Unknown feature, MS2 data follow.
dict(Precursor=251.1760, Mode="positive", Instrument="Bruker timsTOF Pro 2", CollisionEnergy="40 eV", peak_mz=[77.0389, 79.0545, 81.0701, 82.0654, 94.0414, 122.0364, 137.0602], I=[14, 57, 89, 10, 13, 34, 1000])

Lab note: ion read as [M+H]+, so M = 251.1760 - 1.0073 = 250.1687 Da.
Within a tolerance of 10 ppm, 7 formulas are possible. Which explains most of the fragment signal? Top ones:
C7H22N8S -0.4 ppm, 93%
C14H22N2O2 +2.4 ppm, 100%
C12H27O3P -4.2 ppm, 0%
C9H23ClN6 +5.8 ppm, 86%
C7H19FN8O +8.5 ppm, 9%
Consensus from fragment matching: C14H22N2O2 (+2.4 ppm error, RDBE 5).
Interpreting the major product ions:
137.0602 C8H9O2+, loss of C6H14N2
122.0364 C7H6O2+, loss of C7H17N2
81.0701 C6H9+, loss of C8H14N2O2
79.0545 C6H7+, loss of C8H16N2O2
Fragment-to-structure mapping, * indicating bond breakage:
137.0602 *C(=O)c1cc(C)c(CC)o1
The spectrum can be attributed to {[1-(5-ethyl-4-methylfuran-2-carbonyl)pyrrolidin-3-yl]methyl}(methyl)amine, C14H22N2O2, CCc1oc(C(=O)N2CCC(CNC)C2)cc1C.
